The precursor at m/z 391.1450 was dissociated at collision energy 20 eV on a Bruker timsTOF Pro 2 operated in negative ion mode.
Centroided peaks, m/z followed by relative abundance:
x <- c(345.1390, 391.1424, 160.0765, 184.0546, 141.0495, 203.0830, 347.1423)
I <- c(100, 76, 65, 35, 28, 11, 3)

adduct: [M+HCOO]-
neutral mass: 346.1463
precursor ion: C18H23N4O4S-
fragments: 345.1390 C17H21N4O2S-; 203.0830 C11H11N2O2-; 184.0546 C7H10N3OS-; 160.0765 C10H10NO-; 141.0495 C6H9N2S-
neutral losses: CH2O2 (formic acid from the adduct) to 345.1390
formula: C17H22N4O2S
rdbe: 9
groups: amide; urea; benzene ring; thiazole
smiles: C(CNC(=O)NC(C)c1csc(C)n1)c1cccc(C(=O)NC)c1
